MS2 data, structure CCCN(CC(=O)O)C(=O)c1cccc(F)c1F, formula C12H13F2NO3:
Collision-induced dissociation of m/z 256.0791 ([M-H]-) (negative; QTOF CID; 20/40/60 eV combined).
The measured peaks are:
113.022 [999]
149.028 [775]
192.082 [533]
93.014 [330]
73.008 [88]
256.079 [61]
172.076 [20]
